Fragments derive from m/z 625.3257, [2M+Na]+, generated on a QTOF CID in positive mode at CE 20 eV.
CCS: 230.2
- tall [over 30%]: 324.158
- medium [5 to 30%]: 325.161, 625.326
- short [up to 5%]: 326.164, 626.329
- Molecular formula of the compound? C18H23NO3
